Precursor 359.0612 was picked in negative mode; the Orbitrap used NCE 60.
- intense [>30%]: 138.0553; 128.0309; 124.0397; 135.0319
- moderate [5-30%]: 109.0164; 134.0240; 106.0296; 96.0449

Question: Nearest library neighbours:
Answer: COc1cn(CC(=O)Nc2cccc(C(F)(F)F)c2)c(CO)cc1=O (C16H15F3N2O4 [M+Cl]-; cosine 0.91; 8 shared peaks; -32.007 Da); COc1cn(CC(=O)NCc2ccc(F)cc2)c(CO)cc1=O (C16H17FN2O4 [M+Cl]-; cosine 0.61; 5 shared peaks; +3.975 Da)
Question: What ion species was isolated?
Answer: [M+Cl]-
Question: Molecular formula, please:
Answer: C15H14F2N2O4
Question: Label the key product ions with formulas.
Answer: 106.0296 C6H4NO-, 96.0449 C5H6NO-
Question: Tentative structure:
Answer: COc1cn(CC(=O)Nc2ccc(F)cc2F)c(CO)cc1=O
